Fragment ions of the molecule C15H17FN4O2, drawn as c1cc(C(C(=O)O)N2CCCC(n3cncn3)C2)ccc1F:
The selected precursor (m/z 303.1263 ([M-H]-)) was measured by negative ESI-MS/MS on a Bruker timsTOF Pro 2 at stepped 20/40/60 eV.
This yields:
66.010;3.9  68.026;100.0  95.063;9.8  122.071;11.2  232.125;80.9  259.140;3.9
Collision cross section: 246.7
